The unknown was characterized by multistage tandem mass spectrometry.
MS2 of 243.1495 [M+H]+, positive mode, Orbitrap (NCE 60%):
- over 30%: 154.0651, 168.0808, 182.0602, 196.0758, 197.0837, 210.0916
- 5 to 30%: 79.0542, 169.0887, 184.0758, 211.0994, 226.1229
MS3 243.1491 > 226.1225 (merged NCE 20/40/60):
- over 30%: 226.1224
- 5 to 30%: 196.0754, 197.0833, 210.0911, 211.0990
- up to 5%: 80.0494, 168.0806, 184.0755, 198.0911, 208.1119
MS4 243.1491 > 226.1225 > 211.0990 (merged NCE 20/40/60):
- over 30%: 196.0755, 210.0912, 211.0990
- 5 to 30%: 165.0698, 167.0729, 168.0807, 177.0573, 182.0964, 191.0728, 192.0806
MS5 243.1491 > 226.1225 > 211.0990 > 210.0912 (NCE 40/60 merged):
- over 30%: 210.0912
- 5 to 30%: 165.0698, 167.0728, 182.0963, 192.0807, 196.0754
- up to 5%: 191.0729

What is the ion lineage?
C15H19N2O+ -(H3N)-> C15H16NO+ -(CH3)-> C14H13NO+ -(H)-> C14H12NO+
formula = C15H18N2O
class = Quinolines and derivatives / Quinolones and derivatives
smiles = c1(=O)ccc2c([nH]1)CC1C=C(C)CC2(N)C1=CC
name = Huperzine A
